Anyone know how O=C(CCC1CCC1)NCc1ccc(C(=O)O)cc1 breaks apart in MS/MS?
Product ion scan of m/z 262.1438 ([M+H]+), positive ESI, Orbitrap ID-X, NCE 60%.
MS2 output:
{107.0488[100.0][C7H7O+] 135.0438[30.6][C8H7O2+] 95.0488[5.6][C6H7O+] 79.0539[4.4][C6H7+] 55.0540[2.1][C4H7+]}
